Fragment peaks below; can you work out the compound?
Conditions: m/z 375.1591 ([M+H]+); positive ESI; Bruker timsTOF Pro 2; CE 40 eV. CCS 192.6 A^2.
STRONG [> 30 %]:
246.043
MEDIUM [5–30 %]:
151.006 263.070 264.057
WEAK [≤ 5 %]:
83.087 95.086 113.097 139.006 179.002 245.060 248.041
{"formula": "C19H23ClN4O2", "rdbe": "10", "groups": "amide, benzene ring, aryl chloride", "smiles": "CCCC1(NC(=O)c2nc(C3CC3)n(-c3ccccc3Cl)n2)CCOC1"}
